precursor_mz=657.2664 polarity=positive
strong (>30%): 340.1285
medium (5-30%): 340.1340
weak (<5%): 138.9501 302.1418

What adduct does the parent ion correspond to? [2M+Na]+
Provide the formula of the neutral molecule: C16H19N3O4
MS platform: Bruker timsTOF Pro 2
Energy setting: 20 eV
Collision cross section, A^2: 260.6
